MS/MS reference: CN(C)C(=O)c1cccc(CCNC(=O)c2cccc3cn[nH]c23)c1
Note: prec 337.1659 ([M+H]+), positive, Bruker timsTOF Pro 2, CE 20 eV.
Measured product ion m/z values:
145.0402	294	C8H5N2O+
176.1075	83	C11H14NO+
219.1130	54	C12H15N2O2+
292.1090	999	C17H14N3O2+
319.1558	94	C19H19N4O+
337.1669	854	C19H21N4O2+
